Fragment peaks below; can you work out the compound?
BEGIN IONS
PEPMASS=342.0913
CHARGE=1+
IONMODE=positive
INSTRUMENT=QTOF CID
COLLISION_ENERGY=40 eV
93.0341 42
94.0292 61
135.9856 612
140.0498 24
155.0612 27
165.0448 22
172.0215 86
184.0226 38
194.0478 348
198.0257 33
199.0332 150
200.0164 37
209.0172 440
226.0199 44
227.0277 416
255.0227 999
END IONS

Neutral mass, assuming [M+H]+: 342.0913 - 1.0073 = 341.0840 Da.
Taking C17H15N3O3S from the 83 candidates at 10 ppm (+1.8 ppm error, RDBE 12).
So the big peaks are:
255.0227 C13H7N2O2S+, loss of morpholine (C4H9NO)
227.0277 C12H7N2OS+, loss of C5H9NO2
209.0172 C12H5N2S+, loss of C5H11NO3
199.0332 C11H7N2S+, loss of C6H9NO3
172.0215 C10H6NS+, loss of C7H10N2O3
135.9856 C6H2NOS+, loss of C11H14N2O2
94.0292 C5H4NO+, loss of C12H12N2O2S
We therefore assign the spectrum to c1cc(NC(=O)c2ccc(C#N)s2)cc(C(=O)N2CCOCC2)c1, a compound of formula C17H15N3O3S.
